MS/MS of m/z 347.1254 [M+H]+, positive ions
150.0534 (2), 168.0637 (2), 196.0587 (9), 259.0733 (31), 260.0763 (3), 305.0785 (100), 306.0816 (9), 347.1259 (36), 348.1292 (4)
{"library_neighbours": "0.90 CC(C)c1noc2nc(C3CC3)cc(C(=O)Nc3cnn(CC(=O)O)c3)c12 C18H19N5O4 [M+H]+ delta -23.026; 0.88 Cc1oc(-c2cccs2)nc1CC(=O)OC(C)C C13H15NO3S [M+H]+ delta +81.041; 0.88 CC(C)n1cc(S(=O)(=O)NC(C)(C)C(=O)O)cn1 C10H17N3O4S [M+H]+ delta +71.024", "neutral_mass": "346.1174", "formula": "C12H21F3N2O4S", "fragments": "305.0785 C9H16F3N2O4S+; 259.0733 C8H14F3N2O2S+", "smiles": "CC(C)OC(=O)CN1CC(C(F)(F)F)C(S(=O)(=O)N(C)C)C1", "instrument": "Bruker timsTOF Pro 2", "collision_energy": "20 eV", "ccs": "173.0"}
